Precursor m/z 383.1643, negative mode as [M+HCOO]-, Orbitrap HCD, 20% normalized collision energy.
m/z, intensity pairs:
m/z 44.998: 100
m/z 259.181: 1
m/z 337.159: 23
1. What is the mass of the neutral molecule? 338.1664
2. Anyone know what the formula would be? C17H26N2O3S
3. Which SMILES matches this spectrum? CCC(NC(=O)C1CCCN(S(C)(=O)=O)C1)c1ccc(C)cc1
